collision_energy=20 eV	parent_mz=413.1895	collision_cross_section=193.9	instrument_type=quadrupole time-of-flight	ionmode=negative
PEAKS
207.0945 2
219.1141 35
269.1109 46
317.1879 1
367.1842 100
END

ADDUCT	[M+HCOO]-
FORMULA	C19H26F2N2O3
FRAGMENTS	367.1842 C19H25F2N2O3-; 269.1109 C13H15F2N2O2-; 219.1141 C12H15N2O2-
NEUTRAL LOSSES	CH2O2 (formic acid from the adduct) to 367.1842
NAME	N-{1-[2-(difluoromethoxy)phenyl]pyrrolidin-3-yl}-2-(1-hydroxycyclohexyl)acetamide
SMILES	O=C(CC1(O)CCCCC1)NC1CCN(c2ccccc2OC(F)F)C1
